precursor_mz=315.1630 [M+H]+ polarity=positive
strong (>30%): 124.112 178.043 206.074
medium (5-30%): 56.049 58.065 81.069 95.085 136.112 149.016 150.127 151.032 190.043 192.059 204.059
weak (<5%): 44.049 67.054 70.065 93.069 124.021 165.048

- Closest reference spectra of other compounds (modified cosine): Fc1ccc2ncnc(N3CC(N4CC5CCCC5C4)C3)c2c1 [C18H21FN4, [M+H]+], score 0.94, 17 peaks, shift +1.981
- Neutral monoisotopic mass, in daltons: 314.1565
- Give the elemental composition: C17H22N4S
- Which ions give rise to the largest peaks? 206.074 C10H12N3S+, 178.043 C8H8N3S+, 124.112 C8H14N+
- Which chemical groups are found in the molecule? tertiary amine; pyrrolidine; thiophene; pyrimidine
- Any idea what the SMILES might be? Cc1csc2c(N3CC(N4CC5CCCC5C4)C3)ncnc12
- Identify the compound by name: 1-{7-methylthieno[3,2-d]pyrimidin-4-yl}-3-{octahydrocyclopenta[c]pyrrol-2-yl}azetidine
- Instrument: Orbitrap ID-X
- Collision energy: NCE 60
